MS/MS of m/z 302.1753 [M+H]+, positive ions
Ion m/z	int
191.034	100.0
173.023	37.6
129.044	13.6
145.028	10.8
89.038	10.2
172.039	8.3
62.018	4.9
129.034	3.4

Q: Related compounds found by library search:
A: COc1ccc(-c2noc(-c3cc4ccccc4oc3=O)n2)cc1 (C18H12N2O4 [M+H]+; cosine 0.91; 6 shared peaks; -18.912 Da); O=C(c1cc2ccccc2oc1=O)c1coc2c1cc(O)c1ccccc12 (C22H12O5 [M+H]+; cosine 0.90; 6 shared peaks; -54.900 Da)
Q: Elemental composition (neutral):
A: C18H23NO3
Q: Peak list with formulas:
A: 173.023 C10H5O3+; 172.039 C10H6NO2+; 145.028 C9H5O2+
Q: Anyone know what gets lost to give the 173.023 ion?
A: C8H19N
Q: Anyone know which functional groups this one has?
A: amide, benzene ring
Q: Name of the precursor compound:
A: N,N-dibutyl-1-oxo-1H-isochromene-3-carboxamide
Q: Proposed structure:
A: CCCCN(CCCC)C(=O)c1cc2ccccc2c(=O)o1
Q: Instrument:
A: Orbitrap ID-X
Q: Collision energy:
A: NCE 60%
